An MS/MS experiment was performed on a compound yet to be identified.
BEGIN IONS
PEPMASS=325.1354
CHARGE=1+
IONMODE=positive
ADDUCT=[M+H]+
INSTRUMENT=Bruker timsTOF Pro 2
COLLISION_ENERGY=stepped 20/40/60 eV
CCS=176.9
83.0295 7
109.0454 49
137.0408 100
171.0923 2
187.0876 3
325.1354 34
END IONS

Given [M+H]+, one obtains M = 325.1354 - 1.0073 = 324.1281 Da.
50 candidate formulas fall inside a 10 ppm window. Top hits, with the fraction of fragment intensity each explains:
C12H17FN8S +0.1 ppm, 100%
C16H18F2N2O3 -1.3 ppm, 100%
C19H17FN2O2 +2.2 ppm, 100%
C17H22FO3P -2.9 ppm, 100%
C18H22ClFO2 -3.4 ppm, 100%
Equally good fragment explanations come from C19H17FN2O2 and C12H17FN8S. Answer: C19H17FN2O2, with +2.2 ppm error and RDBE 12.
Candidate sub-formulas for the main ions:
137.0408 C8H6FO+, loss of C11H12N2O
109.0454 C7H6F+, loss of C12H12N2O2
Structural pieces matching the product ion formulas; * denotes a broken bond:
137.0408 *C(=O)c1ccc(CF)cc1
109.0454 *c1ccc(CF)cc1
Confirmed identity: 1'-[4-(fluoromethyl)benzoyl]-1,2-dihydrospiro[indole-3,3'-pyrrolidin]-2-one, C19H17FN2O2, O=C(c1ccc(CF)cc1)N1CCC2(C1)C(=O)Nc1ccccc12
